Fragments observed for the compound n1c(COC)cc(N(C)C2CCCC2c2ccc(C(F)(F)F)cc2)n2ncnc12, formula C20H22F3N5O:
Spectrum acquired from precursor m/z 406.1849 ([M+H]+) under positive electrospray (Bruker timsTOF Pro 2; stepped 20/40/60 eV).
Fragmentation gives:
m=68.0495 h=31
m=109.0459 h=2
m=121.0513 h=4
m=159.0423 h=25
m=162.0781 h=33
m=194.1044 h=92
m=213.0890 h=3
m=406.1858 h=100
CCS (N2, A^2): 186.4
